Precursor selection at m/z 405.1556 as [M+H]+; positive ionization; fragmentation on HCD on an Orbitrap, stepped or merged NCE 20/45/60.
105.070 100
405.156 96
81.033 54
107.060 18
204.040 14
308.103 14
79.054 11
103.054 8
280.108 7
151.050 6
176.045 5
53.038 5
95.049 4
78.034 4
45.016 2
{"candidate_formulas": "C22H20N4O4 (-0.3 ppm), C15H34ClN2O2PS2 (-1.1 ppm), C17H29ClN4OS2 (+3.0 ppm), C23H21FN4S (+3.0 ppm); 76 CHNOPSFCl formulas within 5 ppm", "formula": "C22H20N4O4", "precursor_ion": "C22H21N4O4+", "smiles": "O=C(Cn1c(=O)n(CCc2ccccc2)c(=O)c2ncccc21)NCc1ccco1"}
